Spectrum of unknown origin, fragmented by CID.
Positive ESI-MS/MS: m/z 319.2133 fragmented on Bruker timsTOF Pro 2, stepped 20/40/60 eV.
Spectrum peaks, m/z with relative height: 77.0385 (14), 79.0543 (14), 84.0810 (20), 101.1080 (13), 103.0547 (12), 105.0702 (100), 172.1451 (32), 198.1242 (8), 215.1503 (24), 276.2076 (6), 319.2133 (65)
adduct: [M+H]+
neutral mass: 318.2056
precursor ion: C17H27N4O2+
fragments: 215.1503 C9H19N4O2+; 172.1451 C8H18N3O+; 105.0702 C8H9+; 84.0810 C5H10N+; 77.0385 C6H5+
diagnostic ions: 84.0810 = tetrahydropyridinium (piperidine type); 77.0385 = phenyl
formula: C17H26N4O2
rdbe: 7
groups: amide, tertiary amine, urea, benzene ring, piperidine
smiles: C1CC(NC(=O)C(C)NC(N)=O)CCN1C(C)c1ccccc1
